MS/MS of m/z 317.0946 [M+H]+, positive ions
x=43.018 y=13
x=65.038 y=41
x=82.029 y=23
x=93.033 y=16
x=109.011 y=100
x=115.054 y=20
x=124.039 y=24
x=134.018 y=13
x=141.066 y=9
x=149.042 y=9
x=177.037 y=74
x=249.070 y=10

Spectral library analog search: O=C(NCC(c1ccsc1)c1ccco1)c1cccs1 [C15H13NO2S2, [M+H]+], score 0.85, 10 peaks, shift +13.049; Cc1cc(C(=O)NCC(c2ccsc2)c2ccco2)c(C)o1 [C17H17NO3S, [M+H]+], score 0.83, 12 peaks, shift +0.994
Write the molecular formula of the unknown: C16H16N2O3S
Precursor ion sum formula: C16H17N2O3S+
Functional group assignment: amide, furan, thiophene
What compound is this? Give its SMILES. c1(C(CNC(=O)c2c(C)noc2C)c2cccs2)ccco1
Instrument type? Orbitrap ID-X, MSn scans merged into one pseudo-MS2
Energy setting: merged NCE 15/20/40/60
